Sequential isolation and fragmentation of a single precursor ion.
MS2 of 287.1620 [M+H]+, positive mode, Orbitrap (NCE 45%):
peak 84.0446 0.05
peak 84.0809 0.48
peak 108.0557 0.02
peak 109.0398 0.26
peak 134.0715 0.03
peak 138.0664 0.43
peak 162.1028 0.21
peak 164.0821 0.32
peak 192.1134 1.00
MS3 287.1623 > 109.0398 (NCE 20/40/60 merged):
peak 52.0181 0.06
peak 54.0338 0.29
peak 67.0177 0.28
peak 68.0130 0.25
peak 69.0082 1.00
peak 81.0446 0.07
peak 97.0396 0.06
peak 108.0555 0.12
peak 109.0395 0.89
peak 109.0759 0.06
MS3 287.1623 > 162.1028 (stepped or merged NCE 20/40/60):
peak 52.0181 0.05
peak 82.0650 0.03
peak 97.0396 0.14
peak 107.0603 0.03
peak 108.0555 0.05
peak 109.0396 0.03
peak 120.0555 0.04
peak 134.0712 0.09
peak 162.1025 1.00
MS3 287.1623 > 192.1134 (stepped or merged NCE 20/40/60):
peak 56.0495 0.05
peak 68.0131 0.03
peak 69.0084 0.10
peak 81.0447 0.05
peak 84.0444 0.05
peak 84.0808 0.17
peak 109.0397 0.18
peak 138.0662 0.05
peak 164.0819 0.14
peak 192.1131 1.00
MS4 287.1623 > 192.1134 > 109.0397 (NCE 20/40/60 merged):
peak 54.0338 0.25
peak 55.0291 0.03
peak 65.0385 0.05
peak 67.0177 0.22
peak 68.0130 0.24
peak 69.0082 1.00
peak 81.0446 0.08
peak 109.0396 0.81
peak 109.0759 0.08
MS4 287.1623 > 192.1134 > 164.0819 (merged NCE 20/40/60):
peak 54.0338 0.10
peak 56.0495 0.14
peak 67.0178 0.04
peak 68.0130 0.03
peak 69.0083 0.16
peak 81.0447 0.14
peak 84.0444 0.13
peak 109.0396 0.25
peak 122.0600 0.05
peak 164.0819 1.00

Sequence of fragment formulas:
C14H19N6O+ -(C9H14N4)-> C5H5N2O+
C14H19N6O+ -(C5H7N3O)-> C9H12N3+
C14H19N6O+ -(C4H5N3)-> C10H14N3O+ -(C5H9N)-> C5H5N2O+
C14H19N6O+ -(C4H5N3)-> C10H14N3O+ -(C2H4)-> C8H10N3O+
Top-ranked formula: C14H18N6O
Molecular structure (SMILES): Cc1cc(=O)[nH]c(N2CCCC(Nc3cnccn3)C2)n1
